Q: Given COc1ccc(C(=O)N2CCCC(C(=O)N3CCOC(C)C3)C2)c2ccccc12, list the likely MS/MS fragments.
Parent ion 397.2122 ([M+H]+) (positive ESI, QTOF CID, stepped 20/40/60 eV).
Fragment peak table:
397.212,9 C23H29N2O4+
185.060,100 C12H9O2+
157.065,18 C11H9O+
142.042,5 C10H6O+
128.062,3 C10H8+
127.055,6 C10H7+
114.047,2 C9H6+
CCS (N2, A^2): 198.9
